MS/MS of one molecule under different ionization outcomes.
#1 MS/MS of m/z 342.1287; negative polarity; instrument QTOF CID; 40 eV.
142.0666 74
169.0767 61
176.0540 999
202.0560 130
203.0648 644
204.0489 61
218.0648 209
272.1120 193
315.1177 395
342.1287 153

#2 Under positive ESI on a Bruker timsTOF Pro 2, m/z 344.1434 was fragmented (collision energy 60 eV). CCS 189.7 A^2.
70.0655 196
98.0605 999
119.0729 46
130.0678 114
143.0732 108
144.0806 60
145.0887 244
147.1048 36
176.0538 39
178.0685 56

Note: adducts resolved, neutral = 343.1360 from 342.1287 as [M-H]-; 343.1361 from 344.1434 as [M+H]+.
1. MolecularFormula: C18H21N3O2S
2. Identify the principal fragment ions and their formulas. from the [M+H]+ precursor, 176.0538 C10H10NS+, 98.0605 C5H8NO+, 70.0655 C4H8N+
3. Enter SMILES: O=C(CC1CCCC(=O)N1)Nc1nc2c3c(ccc2s1)CCCC3
